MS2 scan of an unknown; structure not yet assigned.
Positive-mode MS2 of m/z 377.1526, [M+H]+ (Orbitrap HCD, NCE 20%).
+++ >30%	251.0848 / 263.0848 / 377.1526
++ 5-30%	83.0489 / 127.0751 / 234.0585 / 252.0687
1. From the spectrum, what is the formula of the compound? C19H24N2O4S
2. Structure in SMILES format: c1(=O)c2c(C(=O)N3CCC4(CC3)OCCO4)c(C)sc2ccn1CCC
3. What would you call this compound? 3-{1,4-DIOXA-8-AZASPIRO[4.5]DECANE-8-CARBONYL}-2-METHYL-5-PROPYL-4H,5H-THIENO[3,2-C]PYRIDIN-4-ONE
